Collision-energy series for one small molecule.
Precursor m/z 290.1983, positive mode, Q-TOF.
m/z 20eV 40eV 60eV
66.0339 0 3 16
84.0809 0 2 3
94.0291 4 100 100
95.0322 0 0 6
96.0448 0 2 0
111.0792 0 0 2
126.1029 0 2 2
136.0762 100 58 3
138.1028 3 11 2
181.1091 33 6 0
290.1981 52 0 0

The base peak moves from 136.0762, C8H10NO+, at the lowest energy to 94.0291, C5H4NO+, at the highest.
- What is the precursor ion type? [M+H]+
- What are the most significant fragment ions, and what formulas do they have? 181.1091 C8H13N4O+; 138.1028 C7H12N3+; 136.0762 C8H10NO+; 94.0291 C5H4NO+; 66.0339 C4H4N+
- Neutral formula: C15H23N5O
- Top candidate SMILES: CC(C)c1nnc(CNC(=O)c2cccn2C(C)C)n1C
